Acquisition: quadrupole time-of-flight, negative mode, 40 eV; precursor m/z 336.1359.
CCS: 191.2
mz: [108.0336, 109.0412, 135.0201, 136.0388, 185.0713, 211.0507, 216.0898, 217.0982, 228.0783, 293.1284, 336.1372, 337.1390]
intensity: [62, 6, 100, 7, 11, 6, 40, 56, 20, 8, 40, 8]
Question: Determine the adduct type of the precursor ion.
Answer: [M-H]-
Question: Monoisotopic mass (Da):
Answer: 337.1426
Question: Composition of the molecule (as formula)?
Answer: C19H19N3O3
Question: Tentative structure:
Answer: NC(=O)c1cccc(Oc2ccc(NC(=O)C3CC3C3CC3)cn2)c1
Question: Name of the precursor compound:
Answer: N-[6-(3-carbamoylphenoxy)pyridin-3-yl]-[1,1'-bi(cyclopropane)]-2-carboxamide
